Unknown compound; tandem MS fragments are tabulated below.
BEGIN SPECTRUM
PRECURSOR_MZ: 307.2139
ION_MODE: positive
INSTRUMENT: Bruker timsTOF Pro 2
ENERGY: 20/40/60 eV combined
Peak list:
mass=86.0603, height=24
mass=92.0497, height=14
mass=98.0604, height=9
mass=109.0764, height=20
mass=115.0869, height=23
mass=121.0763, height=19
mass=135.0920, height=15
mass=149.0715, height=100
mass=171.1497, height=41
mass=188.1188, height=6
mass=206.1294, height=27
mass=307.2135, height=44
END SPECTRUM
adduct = [M+H]+
formula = C16H26N4O2
smiles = Cc1cccc(NC(=O)CN(C)C(C)C(=O)NC(C)(C)C)n1
name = N-tert-butyl-2-[methyl({[(6-methylpyridin-2-yl)carbamoyl]methyl})amino]propanamide
